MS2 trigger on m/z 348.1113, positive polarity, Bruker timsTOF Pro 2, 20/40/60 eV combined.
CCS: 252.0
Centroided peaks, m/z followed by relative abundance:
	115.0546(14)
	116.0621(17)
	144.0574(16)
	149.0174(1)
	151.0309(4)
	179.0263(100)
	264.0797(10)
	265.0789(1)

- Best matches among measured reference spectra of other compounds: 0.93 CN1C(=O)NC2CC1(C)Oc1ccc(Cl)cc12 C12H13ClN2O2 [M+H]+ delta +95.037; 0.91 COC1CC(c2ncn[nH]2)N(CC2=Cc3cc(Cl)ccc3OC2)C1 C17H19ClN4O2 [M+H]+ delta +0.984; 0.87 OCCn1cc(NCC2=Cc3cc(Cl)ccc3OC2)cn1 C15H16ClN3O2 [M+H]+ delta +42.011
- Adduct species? [M+H]+
- Formulas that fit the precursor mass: C8H20ClFN7O3P (+0.7 ppm), C17H18ClN3O3 (+1.0 ppm), C12H15F6N3O2 (-8.1 ppm); 79 CHNOPSFCl formulas within 10 ppm
- Formula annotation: C17H18ClN3O3
- Identify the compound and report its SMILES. C1=C(CN2CC(O)CC2c2nnc(C)o2)COc2ccc(Cl)cc21
